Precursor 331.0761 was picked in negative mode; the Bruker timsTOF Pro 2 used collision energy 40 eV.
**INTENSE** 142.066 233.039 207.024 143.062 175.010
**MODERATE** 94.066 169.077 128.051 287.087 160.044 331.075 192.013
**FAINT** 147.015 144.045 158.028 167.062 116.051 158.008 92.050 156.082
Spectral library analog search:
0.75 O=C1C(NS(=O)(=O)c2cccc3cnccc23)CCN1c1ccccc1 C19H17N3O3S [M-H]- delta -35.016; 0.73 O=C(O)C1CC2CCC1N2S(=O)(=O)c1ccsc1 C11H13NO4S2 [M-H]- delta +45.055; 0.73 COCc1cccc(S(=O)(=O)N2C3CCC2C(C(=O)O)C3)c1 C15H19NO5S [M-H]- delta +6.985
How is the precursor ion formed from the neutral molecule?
[M-H]-
Mass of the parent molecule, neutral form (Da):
332.0831
Formula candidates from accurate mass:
C16H16N2O4S (+0.9 ppm), C8H21ClN6O2S2 (-6.7 ppm), C10H21ClN2O6S (+7.5 ppm); 85 CHNOPSFCl formulas within 10 ppm
Which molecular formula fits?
C16H16N2O4S
What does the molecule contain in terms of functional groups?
carboxylic acid; sulfonamide; benzene ring; pyridine; pyrrolidine
Please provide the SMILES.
O=C(O)C1CC2CCC1N2S(=O)(=O)c1cnc2ccccc2c1
